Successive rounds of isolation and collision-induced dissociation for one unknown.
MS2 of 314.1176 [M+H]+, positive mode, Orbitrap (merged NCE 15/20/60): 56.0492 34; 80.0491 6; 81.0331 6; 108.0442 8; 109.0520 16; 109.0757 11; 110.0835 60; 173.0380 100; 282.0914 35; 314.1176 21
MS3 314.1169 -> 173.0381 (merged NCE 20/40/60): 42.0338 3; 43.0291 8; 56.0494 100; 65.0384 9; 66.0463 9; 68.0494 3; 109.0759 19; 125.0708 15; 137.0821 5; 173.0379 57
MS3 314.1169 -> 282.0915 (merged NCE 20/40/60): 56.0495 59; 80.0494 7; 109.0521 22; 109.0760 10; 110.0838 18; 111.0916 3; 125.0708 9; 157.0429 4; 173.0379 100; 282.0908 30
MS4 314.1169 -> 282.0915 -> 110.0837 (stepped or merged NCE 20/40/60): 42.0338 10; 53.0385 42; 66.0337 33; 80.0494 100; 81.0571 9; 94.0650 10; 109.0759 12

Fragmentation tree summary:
C13H20N3O4S+ -(C7H11NO2)-> C6H9N2O2S+
C13H20N3O4S+ -(CH4O)-> C12H16N3O3S+ -(C6H6NO3S)-> C6H10N2+
Question: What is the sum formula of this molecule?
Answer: C13H19N3O4S
Question: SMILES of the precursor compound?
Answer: COC(CNS(=O)(=O)c1c(C)nn(C)c1C)c1ccco1
